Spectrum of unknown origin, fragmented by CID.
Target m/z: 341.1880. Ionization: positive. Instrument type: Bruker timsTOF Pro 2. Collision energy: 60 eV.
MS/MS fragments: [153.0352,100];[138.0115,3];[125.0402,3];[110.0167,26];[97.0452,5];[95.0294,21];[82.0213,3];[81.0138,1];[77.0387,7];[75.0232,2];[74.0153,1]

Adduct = [M+H]+
Formula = C17H25FN2O4
Name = 1-ethoxy-3-[4-(2-fluoro-4-methoxybenzoyl)piperazin-1-yl]propan-2-ol
Smiles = Fc1cc(OC)ccc1C(=O)N1CCN(CC(O)COCC)CC1
